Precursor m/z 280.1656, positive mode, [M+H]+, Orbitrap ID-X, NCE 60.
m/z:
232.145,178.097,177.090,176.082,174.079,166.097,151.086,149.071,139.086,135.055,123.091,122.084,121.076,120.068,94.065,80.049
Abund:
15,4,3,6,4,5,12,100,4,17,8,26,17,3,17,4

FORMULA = C14H21N3O3
SMILES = CN(C)c1ccc(C(=O)NCC2(O)CCOCC2)cn1
